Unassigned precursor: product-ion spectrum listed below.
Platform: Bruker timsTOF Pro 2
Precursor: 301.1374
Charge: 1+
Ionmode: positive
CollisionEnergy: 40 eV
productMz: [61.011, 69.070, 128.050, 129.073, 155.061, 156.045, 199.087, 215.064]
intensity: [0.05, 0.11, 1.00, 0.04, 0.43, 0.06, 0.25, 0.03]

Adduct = [M+H]+
Neutral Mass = 300.1296
Precursor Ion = C17H21N2OS+
Fragments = 199.087 C12H11N2O+; 155.061 C10H7N2+; 128.050 C9H6N+
Formula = C17H20N2OS
Rdbe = 9
Groups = amide, thioether, benzene ring, pyridine
Smiles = O=C(NCCSC1CCCC1)c1ccc2ccccc2n1
